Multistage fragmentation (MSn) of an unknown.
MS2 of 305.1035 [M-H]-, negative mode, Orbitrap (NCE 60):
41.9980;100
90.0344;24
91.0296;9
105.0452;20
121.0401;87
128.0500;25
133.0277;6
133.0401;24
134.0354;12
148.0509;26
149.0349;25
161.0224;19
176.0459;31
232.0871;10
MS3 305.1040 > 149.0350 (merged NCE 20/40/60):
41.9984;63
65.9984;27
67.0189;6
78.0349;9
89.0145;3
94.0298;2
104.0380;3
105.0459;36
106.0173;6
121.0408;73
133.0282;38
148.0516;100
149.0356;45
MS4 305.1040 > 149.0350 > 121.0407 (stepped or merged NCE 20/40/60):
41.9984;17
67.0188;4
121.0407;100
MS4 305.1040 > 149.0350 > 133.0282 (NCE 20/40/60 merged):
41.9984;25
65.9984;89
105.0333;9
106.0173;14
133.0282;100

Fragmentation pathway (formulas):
C17H13N4O2- -(C10H8N2)-> C7H5N2O2- -(CO)-> C6H5N2O-
Composition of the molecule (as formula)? C17H14N4O2. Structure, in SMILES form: c1cccc2cncc(C(=O)N3CCc4c(nc[nH]c4=O)C3)c12.
